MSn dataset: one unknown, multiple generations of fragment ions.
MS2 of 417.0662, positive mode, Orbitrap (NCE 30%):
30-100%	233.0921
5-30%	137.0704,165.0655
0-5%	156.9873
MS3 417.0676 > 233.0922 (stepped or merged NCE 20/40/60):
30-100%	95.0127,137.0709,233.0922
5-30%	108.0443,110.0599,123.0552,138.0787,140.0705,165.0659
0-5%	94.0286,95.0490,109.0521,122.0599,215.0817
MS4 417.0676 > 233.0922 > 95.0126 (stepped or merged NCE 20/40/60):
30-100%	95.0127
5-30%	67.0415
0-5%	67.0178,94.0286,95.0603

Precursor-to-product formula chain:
C20H18ClN2O4S+ -(C8H5ClOS)-> C12H13N2O3+ -(C7H10N2O)-> C5H3O2+
1. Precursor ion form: [M+H]+
2. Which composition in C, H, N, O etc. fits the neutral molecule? C20H17ClN2O4S
3. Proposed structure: COc1ccc(NC(=O)c2ccco2)cc1NC(=O)CSc1ccc(Cl)cc1
